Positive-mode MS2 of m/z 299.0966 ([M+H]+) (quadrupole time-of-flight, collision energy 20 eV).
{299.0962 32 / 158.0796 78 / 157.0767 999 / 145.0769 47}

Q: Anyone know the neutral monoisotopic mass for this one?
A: 298.0888
Q: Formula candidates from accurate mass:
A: C15H14N4OS (+1.6 ppm), C11H19FO6S (+2.3 ppm), C8H11FN10S (+6.8 ppm), C7H10F4N8O (-6.9 ppm); 46 CHNOPSFCl formulas within 10 ppm
Q: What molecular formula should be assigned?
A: C15H14N4OS
Q: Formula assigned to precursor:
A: C15H15N4OS+
Q: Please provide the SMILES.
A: c1(C)ncc(C(=O)NCc2ccc(-c3ccn[nH]3)cc2)s1
